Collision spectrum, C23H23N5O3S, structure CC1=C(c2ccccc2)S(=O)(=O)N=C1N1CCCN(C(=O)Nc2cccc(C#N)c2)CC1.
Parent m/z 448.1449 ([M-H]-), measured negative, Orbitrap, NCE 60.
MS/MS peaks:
BIG PEAKS, above 30% of base peak: [221.038 [C10H9N2O2S-] / 234.046 / 304.111 [C15H18N3O2S-]]
MID-SIZE PEAKS, 5-30%: [63.962 [O2S-] / 70.066 [C4H8N-] / 124.087 [C6H10N3-] / 142.065 / 170.084 / 171.092 / 183.092 / 206.027 [C10H8NO2S-] / 220.043 [C11H10NO2S-] / 247.054 [C12H11N2O2S-] / 266.036]
SMALL PEAKS, below 5%: [61.970 [NOS-] / 103.968 [CN2O2S-] / 117.045 [C7H5N2-] / 157.076 / 169.076 / 185.107]
